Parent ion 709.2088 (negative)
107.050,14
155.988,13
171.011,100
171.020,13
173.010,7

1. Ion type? [2M-H]-
2. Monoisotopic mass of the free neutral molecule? 355.1090
3. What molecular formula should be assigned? C16H21NO6S
4. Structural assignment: COc1ccc(S(=O)(=O)CC(C)C(=O)N2CCCC2C(=O)O)cc1
5. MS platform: Bruker timsTOF Pro 2
6. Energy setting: 60 eV
7. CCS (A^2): 238.1
